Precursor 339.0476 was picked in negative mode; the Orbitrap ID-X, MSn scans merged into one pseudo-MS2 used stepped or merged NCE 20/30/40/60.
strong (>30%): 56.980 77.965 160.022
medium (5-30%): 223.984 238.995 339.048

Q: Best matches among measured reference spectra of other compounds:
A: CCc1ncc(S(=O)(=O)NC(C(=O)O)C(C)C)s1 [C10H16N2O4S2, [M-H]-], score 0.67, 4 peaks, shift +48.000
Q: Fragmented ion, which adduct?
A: [M-H]-
Q: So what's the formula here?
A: C14H16N2O4S2
Q: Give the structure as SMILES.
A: C(=O)(O)C(NS(=O)(=O)c1cnc(-c2ccccc2)s1)C(C)C
